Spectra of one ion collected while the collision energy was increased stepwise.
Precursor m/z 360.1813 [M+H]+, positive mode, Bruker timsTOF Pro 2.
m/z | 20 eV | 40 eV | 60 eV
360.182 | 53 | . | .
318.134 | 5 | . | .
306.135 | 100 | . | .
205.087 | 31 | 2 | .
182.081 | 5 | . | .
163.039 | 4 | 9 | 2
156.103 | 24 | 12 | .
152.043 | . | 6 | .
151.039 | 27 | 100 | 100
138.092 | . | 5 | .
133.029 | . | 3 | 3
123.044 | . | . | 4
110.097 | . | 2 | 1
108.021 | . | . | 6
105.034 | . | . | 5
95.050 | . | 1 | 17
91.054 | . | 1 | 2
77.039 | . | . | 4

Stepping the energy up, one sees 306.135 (C16H20NO5+) lose its lead to 151.039 (C8H7O3+).
Exercise: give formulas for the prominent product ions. 306.135 C16H20NO5+; 205.087 C12H13O3+; 156.103 C8H14NO2+; 151.039 C8H7O3+; 95.050 C6H7O+. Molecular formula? C20H25NO5. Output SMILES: COc1ccc(C(=O)N2CC(C(=O)O)C(C3CC3)C2)c(OCC2CC2)c1.
